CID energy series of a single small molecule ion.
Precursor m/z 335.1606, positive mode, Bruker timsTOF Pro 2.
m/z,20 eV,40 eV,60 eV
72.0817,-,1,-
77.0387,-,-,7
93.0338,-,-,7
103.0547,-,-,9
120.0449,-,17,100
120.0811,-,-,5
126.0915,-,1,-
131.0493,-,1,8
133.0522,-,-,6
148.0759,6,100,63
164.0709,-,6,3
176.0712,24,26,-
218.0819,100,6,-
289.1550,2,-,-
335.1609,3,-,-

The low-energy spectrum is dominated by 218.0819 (C12H12NO3+), the high-energy spectrum by 120.0449 (C7H6NO+).
{"adduct": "[M+H]+", "fragments": "218.0819 C12H12NO3+; 176.0712 C10H10NO2+; 148.0759 C9H10NO+; 120.0449 C7H6NO+", "formula": "C17H22N2O5", "smiles": "CC1Oc2ccccc2N(CCC(=O)NC(C(=O)O)C(C)C)C1=O", "name": "3-methyl-2-[3-(2-methyl-3-oxo-3,4-dihydro-2H-1,4-benzoxazin-4-yl)propanamido]butanoic acid"}
